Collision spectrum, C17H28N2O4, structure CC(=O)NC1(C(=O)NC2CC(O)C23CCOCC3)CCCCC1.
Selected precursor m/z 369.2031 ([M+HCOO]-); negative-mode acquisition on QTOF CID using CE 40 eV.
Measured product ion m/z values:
141.104 12 C7H13N2O-
151.088 18 C8H11N2O-
166.087 2 C9H12NO2-
167.120 9 C9H15N2O-
233.166 8 C14H21N2O-
237.162 16 C13H21N2O2-
263.177 22 C15H23N2O2-
281.188 100 C15H25N2O3-
323.200 34 C17H27N2O4-
